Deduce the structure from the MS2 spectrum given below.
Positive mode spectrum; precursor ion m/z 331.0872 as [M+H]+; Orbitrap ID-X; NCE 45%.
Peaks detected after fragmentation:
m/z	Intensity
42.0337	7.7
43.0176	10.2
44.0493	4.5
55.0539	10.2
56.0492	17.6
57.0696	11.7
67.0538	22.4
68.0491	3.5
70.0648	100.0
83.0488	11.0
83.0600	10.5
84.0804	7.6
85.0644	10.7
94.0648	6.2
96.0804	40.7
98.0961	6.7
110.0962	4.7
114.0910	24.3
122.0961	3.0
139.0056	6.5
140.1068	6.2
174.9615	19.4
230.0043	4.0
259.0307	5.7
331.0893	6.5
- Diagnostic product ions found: 57.0696 = butyl cation
- Best-fit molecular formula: C14H19ClN2O3S
- IHD? 6
- Identify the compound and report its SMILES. O=S(=O)(NC1CN(C2CCOCC2)C1)c1ccccc1Cl
